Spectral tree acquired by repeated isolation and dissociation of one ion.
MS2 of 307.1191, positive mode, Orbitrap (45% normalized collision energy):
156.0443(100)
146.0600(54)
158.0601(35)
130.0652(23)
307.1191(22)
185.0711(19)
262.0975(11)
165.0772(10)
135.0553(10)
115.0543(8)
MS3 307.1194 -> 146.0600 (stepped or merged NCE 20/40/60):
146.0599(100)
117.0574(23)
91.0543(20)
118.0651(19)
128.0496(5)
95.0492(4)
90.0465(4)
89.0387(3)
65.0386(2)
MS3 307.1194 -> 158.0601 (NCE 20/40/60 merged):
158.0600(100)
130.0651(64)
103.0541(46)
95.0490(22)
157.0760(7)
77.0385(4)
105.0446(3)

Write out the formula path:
C17H15N4O2+ -(C7H7N3O)-> C10H8NO+
Adduct: [M+H]+
Formula: C17H14N4O2
Smiles: O=C(c1cncc2ccccc12)N1CCc2c(nc[nH]c2=O)C1
